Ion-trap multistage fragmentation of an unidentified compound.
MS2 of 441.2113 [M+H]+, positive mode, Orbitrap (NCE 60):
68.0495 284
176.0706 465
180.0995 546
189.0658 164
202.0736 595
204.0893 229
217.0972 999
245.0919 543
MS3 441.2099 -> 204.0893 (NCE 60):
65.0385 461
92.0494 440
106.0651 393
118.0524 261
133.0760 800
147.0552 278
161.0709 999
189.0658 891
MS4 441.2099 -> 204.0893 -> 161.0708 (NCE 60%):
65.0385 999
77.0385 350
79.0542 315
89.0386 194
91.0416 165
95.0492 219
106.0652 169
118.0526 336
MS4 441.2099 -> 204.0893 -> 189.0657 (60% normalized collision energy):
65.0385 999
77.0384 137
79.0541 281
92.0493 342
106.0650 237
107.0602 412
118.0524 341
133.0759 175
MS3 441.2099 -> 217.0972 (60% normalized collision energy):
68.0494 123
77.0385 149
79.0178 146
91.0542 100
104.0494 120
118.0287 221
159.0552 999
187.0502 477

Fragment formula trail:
C21H28F3N4O3+ -(C10H16F3N2O)-> C11H12N2O2+ -(C2H3O)-> C9H9N2O+
C21H28F3N4O3+ -(C10H16F3N2O)-> C11H12N2O2+ -(CH3)-> C10H9N2O2+
C21H28F3N4O3+ -(C9H15F3N2O)-> C12H13N2O2+
FORMULA: C21H27F3N4O3
SMILES: COc1ccc(OC)c(-c2cc(C(=O)NCC3CCN(CC(F)(F)F)CC3)n(C)n2)c1
